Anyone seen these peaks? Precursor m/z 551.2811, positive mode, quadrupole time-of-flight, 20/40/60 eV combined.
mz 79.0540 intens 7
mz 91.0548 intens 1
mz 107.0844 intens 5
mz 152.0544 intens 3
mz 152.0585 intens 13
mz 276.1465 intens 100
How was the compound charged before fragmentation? [2M+H]+
neutral_monoisotopic_mass: 275.1382
So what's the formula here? C13H17N5O2
Any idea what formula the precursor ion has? C26H35N10O4+
Determine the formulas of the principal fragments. 276.1465 C13H18N5O2+; 152.0585 C5H6N5O+; 107.0844 C8H11+; 79.0540 C6H7+
Output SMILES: Cn1nnc2c(=O)n(CC3CCC4(CCC4)O3)cnc21
